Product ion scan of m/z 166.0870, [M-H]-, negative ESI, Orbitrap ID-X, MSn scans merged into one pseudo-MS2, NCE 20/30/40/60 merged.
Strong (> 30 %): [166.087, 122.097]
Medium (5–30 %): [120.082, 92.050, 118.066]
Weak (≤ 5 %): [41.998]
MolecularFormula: C9H13NO2. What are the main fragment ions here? 122.097 C8H12N-, 120.082 C8H10N-, 118.066 C8H8N-, 92.050 C6H6N-. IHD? 4. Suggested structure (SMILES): N#CC1CCCC(CC(=O)O)C1. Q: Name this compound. 2-(3-CYANOCYCLOHEXYL)ACETIC ACID.
